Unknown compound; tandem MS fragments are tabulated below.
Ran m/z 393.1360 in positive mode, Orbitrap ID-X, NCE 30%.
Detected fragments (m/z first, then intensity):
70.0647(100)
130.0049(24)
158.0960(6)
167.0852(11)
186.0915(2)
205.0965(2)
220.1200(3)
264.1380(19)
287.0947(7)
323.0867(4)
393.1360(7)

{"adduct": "[M+H]+", "neutral_mass": "392.1292", "precursor_ion": "C23H22ClN2O2+", "fragments": "287.0947 C16H16ClN2O+; 264.1380 C18H18NO+; 167.0852 C13H11+; 158.0960 C11H12N+; 130.0049 C5H5ClNO+; 70.0647 C4H8N+", "diagnostic_ions": "70.0647 = pyrrolinium (proline/pyrrolidine immonium)", "formula": "C23H21ClN2O2", "rdbe": "14", "groups": "amide; benzene ring; pyridine; pyrrolidine; aryl chloride", "smiles": "O=C(C(c1ccccc1)c1ccccc1)N1CCC(Oc2ccncc2Cl)C1"}
